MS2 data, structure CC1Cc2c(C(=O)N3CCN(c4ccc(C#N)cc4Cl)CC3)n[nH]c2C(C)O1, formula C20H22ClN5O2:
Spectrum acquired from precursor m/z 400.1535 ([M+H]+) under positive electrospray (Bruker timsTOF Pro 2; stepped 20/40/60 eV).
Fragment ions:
179.082|1.00; 400.155|0.61 (C20H23ClN5O2+); 135.056|0.53 (C7H7N2O+); 222.080|0.05 (C11H13ClN3+); 222.124|0.04 (C11H16N3O2+); 357.113|0.03 (C18H18ClN4O2+); 382.145|0.02 (C20H21ClN5O+)
